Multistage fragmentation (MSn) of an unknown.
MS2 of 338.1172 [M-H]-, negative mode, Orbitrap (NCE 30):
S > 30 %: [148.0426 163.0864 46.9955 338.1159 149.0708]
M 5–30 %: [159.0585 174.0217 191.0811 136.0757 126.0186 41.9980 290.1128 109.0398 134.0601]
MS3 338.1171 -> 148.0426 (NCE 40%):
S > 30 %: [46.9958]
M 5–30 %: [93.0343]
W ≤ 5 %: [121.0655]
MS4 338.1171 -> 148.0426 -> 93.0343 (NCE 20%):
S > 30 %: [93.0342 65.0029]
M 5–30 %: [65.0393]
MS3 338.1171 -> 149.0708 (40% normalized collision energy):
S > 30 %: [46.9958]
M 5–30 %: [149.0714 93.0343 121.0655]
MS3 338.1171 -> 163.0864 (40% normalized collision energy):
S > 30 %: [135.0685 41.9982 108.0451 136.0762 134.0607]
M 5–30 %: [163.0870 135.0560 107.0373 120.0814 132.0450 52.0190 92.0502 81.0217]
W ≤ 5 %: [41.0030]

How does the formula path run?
C15H20N3O4S- -(C10H10N2O2)-> C5H10NO2S-
C15H20N3O4S- -(C6H9NO3S)-> C9H11N2O-
Formula	C15H21N3O4S
Smiles	CSCCC(NC(=O)Cn1nc2c(cc1=O)CCCC2)C(=O)O
